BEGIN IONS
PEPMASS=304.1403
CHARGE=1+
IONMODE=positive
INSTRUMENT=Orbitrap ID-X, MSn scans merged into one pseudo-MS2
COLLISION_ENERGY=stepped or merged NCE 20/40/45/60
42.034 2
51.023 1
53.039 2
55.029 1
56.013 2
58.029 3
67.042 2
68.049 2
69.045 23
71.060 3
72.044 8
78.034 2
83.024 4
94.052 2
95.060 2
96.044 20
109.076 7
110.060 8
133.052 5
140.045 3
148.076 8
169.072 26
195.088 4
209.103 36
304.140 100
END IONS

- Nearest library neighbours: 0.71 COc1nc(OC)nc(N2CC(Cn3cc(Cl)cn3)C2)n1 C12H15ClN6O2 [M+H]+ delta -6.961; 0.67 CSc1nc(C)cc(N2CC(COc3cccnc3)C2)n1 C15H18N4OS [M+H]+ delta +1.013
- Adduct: [M+H]+
- Exact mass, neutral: 303.1331
- Proposed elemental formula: C14H17N5O3
- Structure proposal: COc1nc(OC)nc(N2CC(COc3cccnc3)C2)n1
- Compound: 2,4-dimethoxy-6-{3-[(pyridin-3-yloxy)methyl]azetidin-1-yl}-1,3,5-triazine
